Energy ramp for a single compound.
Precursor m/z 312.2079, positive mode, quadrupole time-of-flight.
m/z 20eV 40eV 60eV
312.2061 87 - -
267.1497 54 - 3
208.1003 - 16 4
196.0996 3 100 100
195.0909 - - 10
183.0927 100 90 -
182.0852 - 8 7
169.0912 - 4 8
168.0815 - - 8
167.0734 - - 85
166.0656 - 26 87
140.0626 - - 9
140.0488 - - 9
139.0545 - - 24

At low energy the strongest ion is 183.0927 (C12H11N2+), but at high energy 196.0996 (C13H12N2+) outgrows it.
ADDUCT	[M+H]+
FRAGMENTS	267.1497 C17H19N2O+; 208.1003 C14H12N2+; 196.0996 C13H12N2+; 195.0909 C13H11N2+; 183.0927 C12H11N2+; 167.0734 C12H9N+; 166.0656 C12H8N+; 139.0545 C11H7+
FORMULA	C19H25N3O
SMILES	CN(C)Cc1cccc(-c2ccc(NCC3CCCO3)nc2)c1
